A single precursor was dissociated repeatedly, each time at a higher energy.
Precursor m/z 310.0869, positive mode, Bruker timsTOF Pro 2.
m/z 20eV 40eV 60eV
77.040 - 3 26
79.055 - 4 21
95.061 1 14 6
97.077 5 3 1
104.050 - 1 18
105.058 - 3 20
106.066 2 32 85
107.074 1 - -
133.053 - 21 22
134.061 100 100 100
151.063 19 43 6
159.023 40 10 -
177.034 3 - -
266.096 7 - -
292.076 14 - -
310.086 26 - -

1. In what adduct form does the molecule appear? [M+H]+
2. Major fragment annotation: 292.076 C13H14N3O3S+; 151.063 C8H9NO2+; 134.061 C8H8NO+; 133.053 C8H7NO+; 106.066 C7H8N+; 105.058 C7H7N+; 104.050 C7H6N+; 95.061 C5H7N2+
3. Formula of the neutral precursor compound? C13H15N3O4S
4. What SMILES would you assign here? Cc1cc(NS(=O)(=O)c2cn(C)c(C)n2)ccc1C(=O)O
